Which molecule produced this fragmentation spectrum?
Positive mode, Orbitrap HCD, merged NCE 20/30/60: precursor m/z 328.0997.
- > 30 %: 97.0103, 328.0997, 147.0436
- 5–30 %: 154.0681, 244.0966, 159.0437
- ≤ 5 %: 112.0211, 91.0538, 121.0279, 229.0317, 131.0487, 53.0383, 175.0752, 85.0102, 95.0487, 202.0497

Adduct [M+H]+ -> M = 328.0997 - 1.0073 = 327.0924 Da
Elemental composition C18H17NO3S (-1.5 ppm, RDBE 11), picked from 32 formulas within 5 ppm.
MS2 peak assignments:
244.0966 C14H14NO3+, loss of C4H4S
154.0681 C8H12NS+, loss of C10H6O3
147.0436 C9H7O2+, loss of C9H11NOS
97.0103 C5H5S+, loss of C13H13NO3
Pieces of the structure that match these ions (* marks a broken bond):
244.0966 *CN(CCC)C(=O)c1cc(=O)c2ccccc2o1
154.0681 *N(CCC)Cc1ccsc1
147.0436 *c1cc(=O)c2ccccc2o1
97.0103 *Cc1ccsc1
Candidate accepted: CCCN(Cc1ccsc1)C(=O)c1cc(=O)c2ccccc2o1, C18H17NO3S.
